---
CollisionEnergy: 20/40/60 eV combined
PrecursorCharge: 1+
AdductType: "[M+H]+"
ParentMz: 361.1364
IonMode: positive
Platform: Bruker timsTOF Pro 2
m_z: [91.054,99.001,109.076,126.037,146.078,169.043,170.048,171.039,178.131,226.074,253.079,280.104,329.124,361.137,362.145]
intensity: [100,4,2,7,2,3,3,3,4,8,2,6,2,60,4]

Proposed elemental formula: C19H18F2N2O3. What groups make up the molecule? amide, carbamate, benzene ring. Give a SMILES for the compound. O=C(c1cccc(N2CCOC2=O)c1)N(Cc1ccccc1)CC(F)F. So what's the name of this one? N-benzyl-N-(2,2-difluoroethyl)-3-(2-oxo-1,3-oxazolidin-3-yl)benzamide.
